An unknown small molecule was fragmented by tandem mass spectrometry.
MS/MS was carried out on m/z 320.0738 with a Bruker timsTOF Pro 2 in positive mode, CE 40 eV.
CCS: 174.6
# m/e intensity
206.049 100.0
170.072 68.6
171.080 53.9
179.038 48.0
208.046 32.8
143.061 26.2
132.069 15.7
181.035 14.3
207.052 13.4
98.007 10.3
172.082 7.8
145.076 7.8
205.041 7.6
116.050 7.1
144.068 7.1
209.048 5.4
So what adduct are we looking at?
[M+H]+
State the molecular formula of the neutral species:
C14H14ClN5S
Annotation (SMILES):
c1cc(CNCc2cncs2)c(-n2cc(Cl)cn2)nc1C
